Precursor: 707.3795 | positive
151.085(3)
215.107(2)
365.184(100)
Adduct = [2M+Na]+
Neutral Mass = 342.1943
Formula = C20H26N2O3
Fragments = 365.184 C20H26N2NaO3+; 151.085 C6H12N2NaO+
Smiles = Cc1cc2c(cc1C)C1(CCO2)CC1C(=O)N1CCCN(C)C(=O)C1
Instrument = Bruker timsTOF Pro 2
Collision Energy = 60 eV
Ccs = 277.5
